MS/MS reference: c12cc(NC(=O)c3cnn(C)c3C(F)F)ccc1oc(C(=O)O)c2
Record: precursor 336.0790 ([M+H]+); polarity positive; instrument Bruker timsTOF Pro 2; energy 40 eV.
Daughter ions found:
# Large (above 30% of base peak)
109.0405; 159.0372 [C6H5F2N2O+]; 252.0774; 278.0568; 296.0674 [C15H10N3O4+]
# Medium (5-30%)
214.0150; 223.0751; 224.0821 [C13H10N3O+]
CCS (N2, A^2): 176.5
